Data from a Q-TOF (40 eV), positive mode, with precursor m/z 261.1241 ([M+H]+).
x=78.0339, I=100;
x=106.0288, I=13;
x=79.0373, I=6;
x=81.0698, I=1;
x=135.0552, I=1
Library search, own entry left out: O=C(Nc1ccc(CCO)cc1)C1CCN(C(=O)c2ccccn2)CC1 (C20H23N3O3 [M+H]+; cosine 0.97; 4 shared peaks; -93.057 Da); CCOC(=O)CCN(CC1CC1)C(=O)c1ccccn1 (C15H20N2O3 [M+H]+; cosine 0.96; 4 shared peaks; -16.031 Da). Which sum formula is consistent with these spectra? C14H16N2O3. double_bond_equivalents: 8. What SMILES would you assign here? O=C(O)C1CN(C(=O)c2ccccn2)CC1C1CC1. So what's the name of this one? rac-(3R,4R)-4-cyclopropyl-1-(pyridine-2-carbonyl)pyrrolidine-3-carboxylic acid.
